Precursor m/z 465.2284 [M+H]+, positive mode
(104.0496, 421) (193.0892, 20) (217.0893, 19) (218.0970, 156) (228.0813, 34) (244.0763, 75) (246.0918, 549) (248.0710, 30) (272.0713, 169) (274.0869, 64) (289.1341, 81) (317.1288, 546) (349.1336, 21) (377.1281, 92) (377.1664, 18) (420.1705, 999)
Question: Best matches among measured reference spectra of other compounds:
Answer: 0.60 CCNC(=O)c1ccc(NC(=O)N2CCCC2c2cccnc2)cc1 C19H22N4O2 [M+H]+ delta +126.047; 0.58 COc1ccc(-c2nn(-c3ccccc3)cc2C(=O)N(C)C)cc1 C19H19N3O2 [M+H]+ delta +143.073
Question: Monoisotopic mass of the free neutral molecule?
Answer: 464.2212
Question: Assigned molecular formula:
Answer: C29H28N4O2
Question: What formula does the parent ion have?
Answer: C29H29N4O2+
Question: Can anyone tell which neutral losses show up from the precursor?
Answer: C2H7N (dimethylamine or ethylamine) to 420.1705
Question: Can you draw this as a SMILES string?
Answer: CCNC(=O)C#Cc1ccc2c(C(=Nc3ccc(CN(C)C)cc3)c3ccccc3)c(O)[nH]c2c1
Question: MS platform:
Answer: Orbitrap ID-X, MSn scans merged into one pseudo-MS2
Question: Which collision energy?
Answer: merged NCE 15/20/40/60
